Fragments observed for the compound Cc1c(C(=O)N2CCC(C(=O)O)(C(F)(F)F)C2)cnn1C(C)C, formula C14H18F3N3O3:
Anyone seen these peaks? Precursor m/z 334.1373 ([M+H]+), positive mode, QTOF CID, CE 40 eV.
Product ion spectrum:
{"peakList": [[83.0608, 2, "C4H7N2+"], [109.0399, 100, "C5H5N2O+"], [118.0465, 2, "C5H6F2N+"], [138.0533, 6, "C5H7F3N+"], [146.0419, 19], [151.0873, 18], [166.0479, 7, "C6H7F3NO+"], [184.0588, 8, "C6H9F3NO2+"], [210.0381, 5, "C7H7F3NO3+"], [292.0911, 27, "C11H13F3N3O3+"]]}
